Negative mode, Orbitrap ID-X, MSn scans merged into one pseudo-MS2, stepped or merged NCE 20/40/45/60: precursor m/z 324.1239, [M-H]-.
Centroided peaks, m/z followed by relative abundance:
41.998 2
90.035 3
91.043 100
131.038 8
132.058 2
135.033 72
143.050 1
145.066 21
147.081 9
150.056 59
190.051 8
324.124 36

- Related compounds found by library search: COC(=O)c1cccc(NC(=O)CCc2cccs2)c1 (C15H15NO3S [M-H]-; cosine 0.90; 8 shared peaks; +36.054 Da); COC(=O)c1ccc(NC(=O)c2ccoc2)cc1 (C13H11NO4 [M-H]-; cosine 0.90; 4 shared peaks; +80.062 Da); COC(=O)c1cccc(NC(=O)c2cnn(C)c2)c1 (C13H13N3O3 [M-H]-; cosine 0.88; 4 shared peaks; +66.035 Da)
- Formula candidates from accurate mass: C19H19NO4 (-0.7 ppm), C11H21ClFN5O3 (-1.6 ppm), C13H20N5O3P (+2.5 ppm), C13H28NO2PS2 (+3.9 ppm), C20H15N5 (-4.8 ppm); 25 CHNOPSFCl formulas within 5 ppm
- Which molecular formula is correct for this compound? C19H19NO4
- Label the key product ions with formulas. 150.056 C8H8NO2-; 135.033 C7H5NO2-; 91.043 C6H5N-
- Name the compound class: Benzenoids > Benzene and substituted derivatives
- Annotated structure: COC(=O)c1ccc(NC(=O)CCc2ccc3c(c2)CCO3)cc1
